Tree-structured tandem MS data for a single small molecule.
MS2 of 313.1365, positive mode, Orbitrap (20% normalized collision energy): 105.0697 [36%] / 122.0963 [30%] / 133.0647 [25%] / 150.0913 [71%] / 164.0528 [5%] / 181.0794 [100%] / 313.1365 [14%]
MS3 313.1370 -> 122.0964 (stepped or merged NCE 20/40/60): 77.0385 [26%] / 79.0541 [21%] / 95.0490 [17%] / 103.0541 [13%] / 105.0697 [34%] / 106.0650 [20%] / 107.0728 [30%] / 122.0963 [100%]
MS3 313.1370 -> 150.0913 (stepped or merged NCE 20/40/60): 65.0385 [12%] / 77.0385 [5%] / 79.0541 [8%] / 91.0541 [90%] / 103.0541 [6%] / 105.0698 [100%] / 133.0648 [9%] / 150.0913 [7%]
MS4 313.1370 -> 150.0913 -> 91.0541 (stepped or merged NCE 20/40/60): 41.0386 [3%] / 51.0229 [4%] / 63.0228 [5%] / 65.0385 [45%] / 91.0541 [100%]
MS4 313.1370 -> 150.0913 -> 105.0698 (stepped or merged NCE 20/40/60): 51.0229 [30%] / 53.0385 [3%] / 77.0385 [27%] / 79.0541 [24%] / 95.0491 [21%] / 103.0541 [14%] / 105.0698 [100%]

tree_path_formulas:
C18H21N2OS+ -(C10H9NOS)-> C8H12N+
PRECURSOR_TYPE:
[M+H]+
Neutral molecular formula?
C18H20N2OS
Which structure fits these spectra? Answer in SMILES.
Cc1cccc(NC(S)=NC(=O)CCc2ccccc2)c1C
